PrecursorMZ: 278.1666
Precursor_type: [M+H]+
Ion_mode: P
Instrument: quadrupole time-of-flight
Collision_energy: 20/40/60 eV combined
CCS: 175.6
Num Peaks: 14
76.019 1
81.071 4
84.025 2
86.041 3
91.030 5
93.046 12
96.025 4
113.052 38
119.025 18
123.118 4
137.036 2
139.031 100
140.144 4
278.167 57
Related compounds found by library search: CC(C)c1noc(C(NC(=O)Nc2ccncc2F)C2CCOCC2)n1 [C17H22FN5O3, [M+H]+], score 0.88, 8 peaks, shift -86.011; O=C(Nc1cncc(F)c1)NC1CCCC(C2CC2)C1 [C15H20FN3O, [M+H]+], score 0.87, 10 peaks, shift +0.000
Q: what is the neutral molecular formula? C15H20FN3O
Compound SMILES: c1(NC(=O)NC2CCCC(C3CC3)C2)ccc(F)nc1
